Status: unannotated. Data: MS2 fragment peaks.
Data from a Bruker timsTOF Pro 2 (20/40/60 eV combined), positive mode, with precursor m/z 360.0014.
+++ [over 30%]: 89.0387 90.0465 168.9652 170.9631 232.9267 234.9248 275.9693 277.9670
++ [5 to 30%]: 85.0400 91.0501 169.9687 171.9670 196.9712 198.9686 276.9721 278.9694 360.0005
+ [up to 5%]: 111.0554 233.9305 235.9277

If [M+H]+ is correct, the neutral compound is 360.0014 - 1.0073 = 358.9941 Da.
Elemental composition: C12H14BrN3O3S, +0.6 ppm, RDBE 7.
Key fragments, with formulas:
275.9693 C9H11BrNO2S+, loss of C3H4N2O
232.9267 C7H6BrO2S+, loss of C5H9N3O
168.9652 C7H6Br+, loss of C5H9N3O3S
111.0554 C5H7N2O+, loss of C7H8BrNO2S
90.0465 C7H6+, loss of C5H9BrN3O3S
89.0387 C7H5+, loss of C5H10BrN3O3S
85.0400 C3H5N2O+, loss of C9H10BrNO2S
Matched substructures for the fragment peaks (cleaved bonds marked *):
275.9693 *C(C)NS(=O)(=O)c1ccc(Br)c(C)c1
232.9267 *S(=O)(=O)c1ccc(Br)c(C)c1
168.9652 *c1ccc(Br)c(C)c1
111.0554 *C(C)c1nc(C)no1
What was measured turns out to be Cc1noc(C(C)NS(=O)(=O)c2ccc(Br)c(C)c2)n1, i.e. C12H14BrN3O3S.
